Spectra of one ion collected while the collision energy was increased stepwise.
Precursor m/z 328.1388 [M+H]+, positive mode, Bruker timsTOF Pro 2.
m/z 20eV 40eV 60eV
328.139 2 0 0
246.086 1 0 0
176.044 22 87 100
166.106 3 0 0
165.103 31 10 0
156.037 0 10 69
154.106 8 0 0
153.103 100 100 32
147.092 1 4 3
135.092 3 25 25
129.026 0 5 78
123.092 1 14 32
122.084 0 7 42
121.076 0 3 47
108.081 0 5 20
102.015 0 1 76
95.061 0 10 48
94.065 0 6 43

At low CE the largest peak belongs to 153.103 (C8H13N2O+); by high CE, 176.044 (C6H5F3N3+) is largest.
1. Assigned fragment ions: 176.044 C6H5F3N3+; 165.103 C9H13N2O+; 153.103 C8H13N2O+; 135.092 C8H11N2+; 129.026 C5H3F2N2+; 123.092 C7H11N2+; 121.076 C7H9N2+; 95.061 C5H7N2+
2. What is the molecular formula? C14H16F3N5O
3. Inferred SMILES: c1c(C2OCCC2CNc2nccc(C(F)(F)F)n2)cnn1C
4. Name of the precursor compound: rac-N-{[(2R,3S)-2-(1-methyl-1H-pyrazol-4-yl)oxolan-3-yl]methyl}-4-(trifluoromethyl)pyrimidin-2-amine
